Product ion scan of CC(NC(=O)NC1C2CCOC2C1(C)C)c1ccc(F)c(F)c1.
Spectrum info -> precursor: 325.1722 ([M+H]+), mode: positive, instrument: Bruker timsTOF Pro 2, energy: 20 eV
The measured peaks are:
107.0860 3 C8H11+
125.0967 84 C8H13O+
141.0516 15 C8H7F2+
142.1233 100 C8H16NO+
185.1290 17 C9H17N2O2+
275.1140 5
325.1732 70 C17H23F2N2O2+
